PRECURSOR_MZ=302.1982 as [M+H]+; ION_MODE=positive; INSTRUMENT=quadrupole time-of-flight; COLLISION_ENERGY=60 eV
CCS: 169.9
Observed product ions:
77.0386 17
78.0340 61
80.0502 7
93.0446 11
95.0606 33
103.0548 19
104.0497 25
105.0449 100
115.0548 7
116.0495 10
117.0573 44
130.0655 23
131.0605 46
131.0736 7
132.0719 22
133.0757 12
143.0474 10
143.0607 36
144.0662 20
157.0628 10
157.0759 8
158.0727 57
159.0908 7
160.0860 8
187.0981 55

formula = C16H23N5O
smiles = c1nn(-c2cccc(N3CCC(NCCO)CC3)n2)cc1C
